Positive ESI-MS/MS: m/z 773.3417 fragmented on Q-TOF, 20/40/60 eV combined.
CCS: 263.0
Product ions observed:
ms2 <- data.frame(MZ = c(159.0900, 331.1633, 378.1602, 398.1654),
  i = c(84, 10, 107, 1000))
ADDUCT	[2M+Na]+
FORMULA	C20H23F2N3O2
SMILES	Cc1ccc(CN(C)C(=O)NC2CCCc3cc(OC(F)F)ccc32)nc1
